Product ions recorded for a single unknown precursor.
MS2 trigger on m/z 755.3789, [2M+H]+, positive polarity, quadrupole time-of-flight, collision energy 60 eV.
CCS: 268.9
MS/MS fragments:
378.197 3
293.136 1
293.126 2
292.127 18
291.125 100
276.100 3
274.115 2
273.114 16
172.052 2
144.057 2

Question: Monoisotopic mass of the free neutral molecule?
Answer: 377.1852
Question: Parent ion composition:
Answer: C42H47N10O4+
Question: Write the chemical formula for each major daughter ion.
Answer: 291.125 C17H15N4O+; 273.114 C17H13N4+
Question: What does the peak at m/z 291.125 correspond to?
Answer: C17H15N4O+
Question: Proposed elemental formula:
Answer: C21H23N5O2
Question: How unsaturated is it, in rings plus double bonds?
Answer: 13
Question: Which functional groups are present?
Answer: amide; tertiary amine; benzene ring; pyridine; morpholine; pyrazole
Question: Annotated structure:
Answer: Cc1ccc(CN2CCOCC2)cc1NC(=O)c1cc(-n2cccn2)ccn1
